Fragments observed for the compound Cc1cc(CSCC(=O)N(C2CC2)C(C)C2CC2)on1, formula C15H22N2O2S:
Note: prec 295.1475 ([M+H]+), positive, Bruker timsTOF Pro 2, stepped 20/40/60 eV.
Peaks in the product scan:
strong (>30%): 126.1282 295.1480
medium (5-30%): 68.0496 69.0701 84.0808 96.0447 114.0378 196.0799 198.0954 227.0849
weak (<5%): 84.0442 85.0107 98.0602 101.0058 128.0169 170.0276
Collision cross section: 162.2
